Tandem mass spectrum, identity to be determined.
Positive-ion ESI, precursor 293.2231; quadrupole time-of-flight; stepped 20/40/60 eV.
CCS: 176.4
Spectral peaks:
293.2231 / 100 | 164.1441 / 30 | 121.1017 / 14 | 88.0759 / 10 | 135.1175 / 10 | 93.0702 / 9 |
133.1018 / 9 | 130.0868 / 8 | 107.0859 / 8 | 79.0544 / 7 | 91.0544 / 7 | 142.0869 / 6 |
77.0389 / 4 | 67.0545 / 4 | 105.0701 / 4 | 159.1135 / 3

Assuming [M+H]+, subtracting the adduct gives 293.2231 - 1.0073 = 292.2158 Da for the neutral.
My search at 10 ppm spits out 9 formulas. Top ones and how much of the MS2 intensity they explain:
C14H29FN2O3 -1.4 ppm, 15%
C17H28N2O2 +2.6 ppm, 100%
C10H25FN8O +7.8 ppm, 33%
Peak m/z 159.1135 is consistent with C7H15N2O2+, a subformula of C17H28N2O2 but not of C10H25FN8O.
The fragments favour C17H28N2O2 (+2.6 ppm; RDBE 5).
Breaking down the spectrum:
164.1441 C11H18N+, loss of C6H11NO2
135.1175 C10H15+, loss of C7H14N2O2
121.1017 C9H13+, loss of C8H16N2O2
93.0702 C7H9+, loss of C10H20N2O2
88.0759 C4H10NO+, loss of C13H19NO
Solution: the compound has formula C17H28N2O2 and SMILES O=C(CCNC1CC2CC1C1CCCC21)N1CCOCC1.
